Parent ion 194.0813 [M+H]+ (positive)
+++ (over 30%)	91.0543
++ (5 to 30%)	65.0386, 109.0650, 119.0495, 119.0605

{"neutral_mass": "193.0739", "candidate_formulas": "C10H11NO3 (+0.7 ppm), C8H13F2NS (+1.8 ppm)", "formula": "C10H11NO3", "fragments": "119.0495 C8H7O+, 91.0543 C7H7+", "class": "Organic acids and derivatives > Carboxylic acids and derivatives", "groups": "carboxylic acid, amide, benzene ring", "smiles": "c1c(C)cccc1C(=O)NCC(=O)O", "name": "3-Methylhippuric acid", "instrument": "Orbitrap ID-X", "collision_energy": "60% (normalized)"}
